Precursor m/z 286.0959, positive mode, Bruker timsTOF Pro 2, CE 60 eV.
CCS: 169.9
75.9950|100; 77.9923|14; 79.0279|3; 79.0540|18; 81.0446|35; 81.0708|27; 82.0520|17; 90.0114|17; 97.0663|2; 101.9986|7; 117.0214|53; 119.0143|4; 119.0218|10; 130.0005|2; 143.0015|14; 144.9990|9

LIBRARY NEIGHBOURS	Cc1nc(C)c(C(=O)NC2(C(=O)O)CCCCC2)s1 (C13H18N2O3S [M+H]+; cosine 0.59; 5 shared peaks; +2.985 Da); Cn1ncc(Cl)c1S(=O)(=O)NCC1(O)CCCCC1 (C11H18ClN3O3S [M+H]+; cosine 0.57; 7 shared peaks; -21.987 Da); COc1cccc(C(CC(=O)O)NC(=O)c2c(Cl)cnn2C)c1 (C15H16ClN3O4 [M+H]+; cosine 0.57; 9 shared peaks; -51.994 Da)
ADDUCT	[M+H]+
FORMULA	C12H16ClN3O3
SMILES	Cn1ncc(Cl)c1C(=O)NC1CCC(C(=O)O)CC1
